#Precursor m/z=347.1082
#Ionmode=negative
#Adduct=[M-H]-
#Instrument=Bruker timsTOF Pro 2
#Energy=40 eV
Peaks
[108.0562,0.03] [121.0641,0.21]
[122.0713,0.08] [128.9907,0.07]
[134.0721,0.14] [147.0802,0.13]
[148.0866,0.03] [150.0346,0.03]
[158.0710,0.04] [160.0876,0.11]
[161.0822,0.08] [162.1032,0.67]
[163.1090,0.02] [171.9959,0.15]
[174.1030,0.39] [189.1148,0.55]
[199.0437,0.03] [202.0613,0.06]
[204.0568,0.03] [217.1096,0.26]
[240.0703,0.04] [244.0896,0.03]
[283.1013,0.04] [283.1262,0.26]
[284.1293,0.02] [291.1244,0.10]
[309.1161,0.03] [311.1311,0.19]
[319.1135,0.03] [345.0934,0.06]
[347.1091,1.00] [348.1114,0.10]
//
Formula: C17H18ClFN4O
Fragments: 311.1311 C17H16FN4O-, 291.1244 C17H15N4O-, 217.1096 C11H13N4O-, 189.1148 C10H13N4-, 174.1030 C10H12N3-, 162.1032 C9H12N3-, 160.0876 C9H10N3-, 134.0721 C7H8N3-
Neutral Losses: ClH (hydrogen chloride) to 311.1311
Rdbe: 10
Smiles: C1CCC(c2n[nH]c(C3CC3)n2)CN1C(=O)c1ccc(F)c(Cl)c1
Name: 1-(3-chloro-4-fluorobenzoyl)-3-(5-cyclopropyl-1H-1,2,4-triazol-3-yl)piperidine
